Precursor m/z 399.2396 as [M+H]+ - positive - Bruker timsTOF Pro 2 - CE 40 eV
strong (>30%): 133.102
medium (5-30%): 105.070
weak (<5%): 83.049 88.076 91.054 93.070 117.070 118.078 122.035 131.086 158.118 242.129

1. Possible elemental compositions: C15H30N10OS (-0.4 ppm), C22H30N4O3 (+1.3 ppm), C14H35ClN8OS (-5.0 ppm); 59 CHNOPSFCl formulas within 10 ppm
2. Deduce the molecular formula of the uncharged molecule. C22H30N4O3
3. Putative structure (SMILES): CC1CN(C(=O)Nc2ccnn2Cc2ccc(C(C)C)cc2)CC2(CCOC2)O1
